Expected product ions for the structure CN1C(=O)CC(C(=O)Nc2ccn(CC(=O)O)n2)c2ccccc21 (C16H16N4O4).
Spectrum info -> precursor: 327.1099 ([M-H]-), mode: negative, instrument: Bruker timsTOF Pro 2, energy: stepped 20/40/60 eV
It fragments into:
130.066 156
132.082 23
158.061 229
160.077 163
186.056 80
203.083 999
283.120 33
327.111 128
Ion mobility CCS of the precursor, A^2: 179.7
